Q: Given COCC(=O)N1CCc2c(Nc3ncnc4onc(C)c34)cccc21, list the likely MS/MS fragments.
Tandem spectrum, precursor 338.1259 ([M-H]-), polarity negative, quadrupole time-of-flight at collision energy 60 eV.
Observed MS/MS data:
#,M/Z,Int.
1,148.0386,0.11
2,149.0466,0.13
3,168.0564,0.28
4,175.0626,0.10
5,180.0553,0.32
6,194.0722,0.09
7,196.0516,0.97
8,207.0674,0.09
9,208.0500,0.18
10,221.0828,0.21
11,222.0535,0.12
12,223.0621,0.22
13,237.0778,0.10
14,249.0675,0.10
15,250.0732,0.18
16,264.0888,1.00
Collision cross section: 182.8
